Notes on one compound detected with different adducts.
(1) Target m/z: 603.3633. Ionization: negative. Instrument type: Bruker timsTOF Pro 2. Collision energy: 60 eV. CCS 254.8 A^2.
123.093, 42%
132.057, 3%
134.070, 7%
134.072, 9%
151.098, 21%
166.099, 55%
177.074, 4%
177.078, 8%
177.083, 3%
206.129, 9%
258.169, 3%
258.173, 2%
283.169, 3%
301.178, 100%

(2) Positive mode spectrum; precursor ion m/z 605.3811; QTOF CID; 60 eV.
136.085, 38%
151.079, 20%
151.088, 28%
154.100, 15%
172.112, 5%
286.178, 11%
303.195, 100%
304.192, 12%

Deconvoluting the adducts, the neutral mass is 302.1853 from 603.3633 as [2M-H]-, 302.1869 from 605.3811 as [2M+H]+.
Question: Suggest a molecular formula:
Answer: C15H22N6O
Question: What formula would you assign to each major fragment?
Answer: from the [2M+H]+ precursor, 303.195 C15H23N6O+; 151.088 C8H11N2O+
Question: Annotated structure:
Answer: C1Cc2nnc(C)n2CC1NC(=O)c1cc(CC(C)C)n[nH]1
